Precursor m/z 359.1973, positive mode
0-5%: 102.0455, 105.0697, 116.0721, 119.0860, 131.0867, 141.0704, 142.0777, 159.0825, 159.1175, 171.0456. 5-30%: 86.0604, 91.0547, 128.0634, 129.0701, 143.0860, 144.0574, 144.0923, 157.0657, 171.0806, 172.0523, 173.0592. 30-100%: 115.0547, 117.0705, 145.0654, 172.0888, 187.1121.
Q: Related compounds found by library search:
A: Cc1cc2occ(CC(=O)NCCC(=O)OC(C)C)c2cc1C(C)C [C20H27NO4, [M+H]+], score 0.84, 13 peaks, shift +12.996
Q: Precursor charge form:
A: [M+H]+
Q: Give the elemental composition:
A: C20H26N2O4
Q: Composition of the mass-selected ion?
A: C20H27N2O4+
Q: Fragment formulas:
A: 187.1121 C13H15O+, 172.0888 C12H12O+, 145.0654 C10H9O+, 117.0705 C9H9+, 115.0547 C9H7+
Q: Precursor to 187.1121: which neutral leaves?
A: C7H12N2O3
Q: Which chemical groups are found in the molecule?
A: amide; benzene ring; morpholine; furan
Q: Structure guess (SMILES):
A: CNC(=O)C1CN(C(=O)Cc2coc3cc(C)c(C(C)C)cc23)CCO1
Q: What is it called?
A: N-methyl-4-{2-[6-methyl-5-(propan-2-yl)-1-benzofuran-3-yl]acetyl}morpholine-2-carboxamide
Q: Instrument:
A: Bruker timsTOF Pro 2
Q: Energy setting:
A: 60 eV
Q: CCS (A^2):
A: 186.6
